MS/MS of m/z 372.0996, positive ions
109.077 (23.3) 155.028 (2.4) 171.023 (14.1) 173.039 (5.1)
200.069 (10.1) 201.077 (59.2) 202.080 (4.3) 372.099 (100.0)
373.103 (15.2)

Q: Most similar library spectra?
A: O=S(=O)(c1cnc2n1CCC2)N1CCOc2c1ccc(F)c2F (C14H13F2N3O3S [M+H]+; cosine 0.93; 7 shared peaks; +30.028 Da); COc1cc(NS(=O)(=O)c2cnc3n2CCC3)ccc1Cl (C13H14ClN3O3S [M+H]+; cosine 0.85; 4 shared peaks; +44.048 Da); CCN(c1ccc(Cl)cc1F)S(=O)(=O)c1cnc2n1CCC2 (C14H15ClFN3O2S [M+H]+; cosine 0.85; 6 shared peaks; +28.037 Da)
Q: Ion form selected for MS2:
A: [M+H]+
Q: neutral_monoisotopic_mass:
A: 371.0915
Q: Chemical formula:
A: C16H16F3N3O2S
Q: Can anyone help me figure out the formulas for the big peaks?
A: 200.069 C10H9F3N+, 109.077 C6H9N2+
Q: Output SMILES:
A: O=S(=O)(c1cnc2n1CCC2)N1CCCc2c1cccc2C(F)(F)F
Q: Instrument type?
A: Bruker timsTOF Pro 2
Q: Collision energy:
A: 20 eV
Q: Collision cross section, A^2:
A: 174.1
